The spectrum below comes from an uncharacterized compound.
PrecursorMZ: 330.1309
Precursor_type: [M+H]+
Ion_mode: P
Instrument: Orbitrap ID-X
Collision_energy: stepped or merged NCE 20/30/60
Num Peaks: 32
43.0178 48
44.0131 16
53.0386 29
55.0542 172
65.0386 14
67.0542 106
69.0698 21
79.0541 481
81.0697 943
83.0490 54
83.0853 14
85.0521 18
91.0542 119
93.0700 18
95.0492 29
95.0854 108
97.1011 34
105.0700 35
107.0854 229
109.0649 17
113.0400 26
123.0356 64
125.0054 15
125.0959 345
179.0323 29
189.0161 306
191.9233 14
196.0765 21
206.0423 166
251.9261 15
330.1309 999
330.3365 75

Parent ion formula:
C16H19F3NO3+
Suggest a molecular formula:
C16H18F3NO3
Functional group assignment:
amide; benzene ring; trifluoromethyl
Structure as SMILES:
O=C(NC1CCC12CCOCC2)c1cccc(OC(F)(F)F)c1
